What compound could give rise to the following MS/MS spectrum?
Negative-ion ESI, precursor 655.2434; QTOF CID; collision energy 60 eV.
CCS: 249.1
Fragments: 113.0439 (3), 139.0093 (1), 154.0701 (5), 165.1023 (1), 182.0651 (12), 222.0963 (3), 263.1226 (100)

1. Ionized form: [2M-H]-
2. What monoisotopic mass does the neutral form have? 328.1257
3. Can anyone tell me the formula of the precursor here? C30H41F2N4O6S2-
4. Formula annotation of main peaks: 263.1226 C14H19N2OS-, 222.0963 C12H16NOS-, 154.0701 C8H12NS-
5. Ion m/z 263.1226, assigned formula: C14H19N2OS-
6. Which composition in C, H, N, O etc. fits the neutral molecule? C15H21FN2O3S
7. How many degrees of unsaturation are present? 6
8. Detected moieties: carboxylic acid, amide, pyrrolidine, thiazole
9. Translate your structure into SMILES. Cc1nc(CC(C)C)c(C(=O)N2CCC(CF)(C(=O)O)C2)s1
10. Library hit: 3-(fluoromethyl)-1-[2-methyl-4-(2-methylpropyl)-1,3-thiazole-5-carbonyl]pyrrolidine-3-carboxylic acid
